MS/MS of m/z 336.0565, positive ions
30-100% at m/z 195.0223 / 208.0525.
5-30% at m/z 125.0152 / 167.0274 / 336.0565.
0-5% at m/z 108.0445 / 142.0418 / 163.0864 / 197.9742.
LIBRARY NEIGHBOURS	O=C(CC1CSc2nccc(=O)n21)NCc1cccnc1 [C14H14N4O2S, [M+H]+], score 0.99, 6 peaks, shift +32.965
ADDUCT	[M+H]+
CANDIDATE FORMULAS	C15H14ClN3O2S (-0.9 ppm), C7H16Cl2FN7OS (-1.8 ppm), C16H6F5N3 (+3.1 ppm); 46 CHNOPSFCl formulas within 5 ppm
FORMULA	C15H14ClN3O2S
FRAGMENTS	208.0525 C11H11ClNO+, 195.0223 C8H7N2O2S+, 167.0274 C7H7N2OS+, 125.0152 C7H6Cl+
RDBE	10
SMILES	O=C(CC1CSc2nccc(=O)n21)NCc1ccccc1Cl
INSTRUMENT	Orbitrap ID-X
COLLISION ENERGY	NCE 30
